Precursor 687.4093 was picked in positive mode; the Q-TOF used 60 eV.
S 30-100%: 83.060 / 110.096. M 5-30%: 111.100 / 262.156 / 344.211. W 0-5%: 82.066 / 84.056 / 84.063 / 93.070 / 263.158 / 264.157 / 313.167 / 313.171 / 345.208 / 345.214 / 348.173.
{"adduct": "[2M+H]+", "formula": "C18H25N5O2", "precursor_ion": "C36H51N10O4+", "groups": "amide; tertiary amine; piperidine; imidazole", "smiles": "CN1CCCC(CNC(=O)c2cc(C3CC3)no2)C1c1cncn1C"}
